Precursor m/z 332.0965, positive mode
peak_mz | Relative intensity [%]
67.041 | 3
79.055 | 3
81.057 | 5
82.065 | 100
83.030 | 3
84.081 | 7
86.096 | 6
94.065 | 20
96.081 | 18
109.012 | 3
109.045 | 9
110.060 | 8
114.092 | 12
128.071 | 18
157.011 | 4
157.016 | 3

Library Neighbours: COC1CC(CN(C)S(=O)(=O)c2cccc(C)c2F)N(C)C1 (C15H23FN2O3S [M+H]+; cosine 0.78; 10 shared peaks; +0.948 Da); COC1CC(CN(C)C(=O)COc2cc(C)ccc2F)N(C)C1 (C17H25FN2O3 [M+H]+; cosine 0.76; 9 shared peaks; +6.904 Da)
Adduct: [M+H]+
Formula: C14H18FNO5S
Diagnostic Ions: 109.045 = fluorobenzyl
Smiles: C1(C(=O)O)COC(C)(C)CN1S(=O)(=O)c1ccc(C)c(F)c1
Instrument: Bruker timsTOF Pro 2
Collision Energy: 60 eV
Ccs: 172.9
